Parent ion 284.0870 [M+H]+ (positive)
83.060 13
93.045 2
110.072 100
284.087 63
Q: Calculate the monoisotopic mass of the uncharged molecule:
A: 283.0791
Q: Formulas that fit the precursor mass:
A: C6H13F4N3O5 (+2.1 ppm), C12H14FN3O2S (+2.3 ppm), C8H14FN3O7 (-6.6 ppm), C12H9N7O2 (-7.2 ppm), C14H12F3NO2 (-8.1 ppm); 31 CHNOPSFCl formulas within 10 ppm
Q: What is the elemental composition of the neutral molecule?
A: C12H14FN3O2S
Q: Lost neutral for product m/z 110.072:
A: C7H7FO2S
Q: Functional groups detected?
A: sulfonamide; benzene ring; pyrazole; aryl fluoride
Q: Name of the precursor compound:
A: N-(1,3-dimethyl-1H-pyrazol-5-yl)-3-fluoro-4-methylbenzene-1-sulfonamide
Q: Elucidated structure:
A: Cc1cc(NS(=O)(=O)c2ccc(C)c(F)c2)n(C)n1
Q: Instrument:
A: Bruker timsTOF Pro 2
Q: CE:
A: stepped 20/40/60 eV
Q: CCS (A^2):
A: 162.7
